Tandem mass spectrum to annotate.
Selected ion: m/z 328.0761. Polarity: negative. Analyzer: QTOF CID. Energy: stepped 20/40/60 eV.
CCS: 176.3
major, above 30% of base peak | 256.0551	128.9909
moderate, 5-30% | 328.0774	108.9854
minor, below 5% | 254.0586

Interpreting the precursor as [M-H]- gives M = 328.0761 + 1.0073, i.e. 329.0834 Da.
Accurate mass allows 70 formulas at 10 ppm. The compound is C15H17ClFNO4 (+1.1 ppm, 7 rings plus double bonds).
Proposed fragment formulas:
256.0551 C12H12ClFNO2-, loss of C3H4O2
128.9909 C6H3ClF-, loss of C9H13NO4
108.9854 C6H2Cl-, loss of C9H14FNO4
Fragment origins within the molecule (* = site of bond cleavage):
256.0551 *N(C(=O)c1ccc(Cl)cc1F)C1CCOCC1
128.9909 *c1ccc(Cl)cc1F
108.9854 *c1ccc(Cl)cc1*
The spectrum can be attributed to 3-[1-(4-chloro-2-fluorophenyl)-N-(oxan-4-yl)formamido]propanoic acid, C15H17ClFNO4, O=C(O)CCN(C(=O)c1ccc(Cl)cc1F)C1CCOCC1.
